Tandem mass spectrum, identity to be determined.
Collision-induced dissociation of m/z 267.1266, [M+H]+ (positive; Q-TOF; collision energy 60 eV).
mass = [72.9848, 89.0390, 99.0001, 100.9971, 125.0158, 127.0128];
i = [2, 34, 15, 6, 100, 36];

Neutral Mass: 266.1186
Precursor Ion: C14H20ClN2O+
Fragments: 125.0158 C7H6Cl+; 89.0390 C7H5+
Diagnostic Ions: 125.0158 = chlorobenzyl
Formula: C14H19ClN2O
Rdbe: 6
Groups: amide; secondary amine; benzene ring; aryl chloride
Smiles: C(N)(=O)C1(NCc2cccc(Cl)c2)CCCCC1
